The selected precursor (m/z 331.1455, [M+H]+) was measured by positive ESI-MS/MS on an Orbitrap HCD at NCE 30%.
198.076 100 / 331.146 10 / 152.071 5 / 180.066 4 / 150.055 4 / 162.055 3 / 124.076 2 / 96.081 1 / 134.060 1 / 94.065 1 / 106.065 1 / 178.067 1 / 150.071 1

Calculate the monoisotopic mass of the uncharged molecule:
330.1380
Formulas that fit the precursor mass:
C18H19FN2O3 (+0.8 ppm), C14H23F4O2P (+3.2 ppm), C16H24FO4P (-4.2 ppm), C13H28ClFN2S2 (+4.8 ppm); 30 CHNOPSFCl formulas within 5 ppm
What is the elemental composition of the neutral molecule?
C18H19FN2O3
Top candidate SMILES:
O=C(c1coc(C2CCOCC2)n1)N1CCCc2ccc(F)cc21
